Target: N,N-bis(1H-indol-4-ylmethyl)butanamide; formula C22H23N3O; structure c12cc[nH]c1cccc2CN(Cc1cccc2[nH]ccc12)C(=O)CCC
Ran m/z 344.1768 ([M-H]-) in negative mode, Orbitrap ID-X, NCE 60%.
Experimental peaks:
m/z 41.9980 intensité 0.23 / m/z 86.0604 intensité 1.00 / m/z 116.0499 intensité 0.16 / m/z 143.0607 intensité 0.05 / m/z 215.1182 intensité 0.20
